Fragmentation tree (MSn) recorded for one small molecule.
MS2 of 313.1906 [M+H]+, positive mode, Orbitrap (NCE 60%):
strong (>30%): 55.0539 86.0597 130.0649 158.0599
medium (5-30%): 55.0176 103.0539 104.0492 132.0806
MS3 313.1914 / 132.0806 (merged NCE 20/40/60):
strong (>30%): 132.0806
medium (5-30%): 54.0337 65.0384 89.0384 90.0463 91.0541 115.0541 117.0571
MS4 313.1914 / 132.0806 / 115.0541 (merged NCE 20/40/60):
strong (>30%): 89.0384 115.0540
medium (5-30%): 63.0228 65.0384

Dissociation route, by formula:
C19H25N2O2+, minus C10H15NO2 gives C9H10N+, minus H3N gives C9H7+
{"formula": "C19H24N2O2", "smiles": "O=C(CCc1conc1-c1ccccc1)NCC1CCCCC1", "name": "N-(CYCLOHEXYLMETHYL)-3-(3-PHENYL-1,2-OXAZOL-4-YL)PROPANAMIDE"}
